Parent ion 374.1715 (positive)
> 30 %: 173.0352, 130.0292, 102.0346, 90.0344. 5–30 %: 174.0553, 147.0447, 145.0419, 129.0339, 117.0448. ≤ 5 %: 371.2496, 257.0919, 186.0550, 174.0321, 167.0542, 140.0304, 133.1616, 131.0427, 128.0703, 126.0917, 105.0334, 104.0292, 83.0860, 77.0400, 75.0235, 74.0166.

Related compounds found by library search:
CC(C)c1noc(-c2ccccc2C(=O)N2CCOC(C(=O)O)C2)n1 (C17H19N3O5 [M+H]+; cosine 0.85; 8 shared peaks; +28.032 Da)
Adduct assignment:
[M+H]+
Empirical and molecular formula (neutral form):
C19H23N3O5
Main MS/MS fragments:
173.0352 C9H5N2O2+, 130.0292 C8H4NO+, 90.0344 C6H4N+
Key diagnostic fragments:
77.0400 = phenyl
Structure, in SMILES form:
CC(C)(C)c1noc(-c2ccccc2C(=O)N2CCOC(CC(=O)O)C2)n1
Which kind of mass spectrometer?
Bruker timsTOF Pro 2
Energy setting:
60 eV
Collision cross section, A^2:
184.6
